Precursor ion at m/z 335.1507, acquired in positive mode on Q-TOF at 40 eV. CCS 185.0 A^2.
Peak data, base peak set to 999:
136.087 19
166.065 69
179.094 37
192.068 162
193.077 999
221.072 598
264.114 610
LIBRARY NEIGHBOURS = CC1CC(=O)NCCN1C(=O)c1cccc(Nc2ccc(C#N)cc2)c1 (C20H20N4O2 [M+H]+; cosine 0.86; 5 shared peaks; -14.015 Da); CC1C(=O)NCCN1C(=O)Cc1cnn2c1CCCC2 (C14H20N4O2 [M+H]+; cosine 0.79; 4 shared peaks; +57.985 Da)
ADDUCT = [M+H]+
CANDIDATE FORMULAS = C19H18N4O2 (+1.3 ppm), C14H24FN2O4P (-7.0 ppm), C12H23FN6S2 (+7.4 ppm), C13H22F4O5 (+9.2 ppm); 58 CHNOPSFCl formulas within 10 ppm
FORMULA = C19H18N4O2
SMILES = CC1C(=O)NCCN1C(=O)c1cccc(Nc2ccc(C#N)cc2)c1
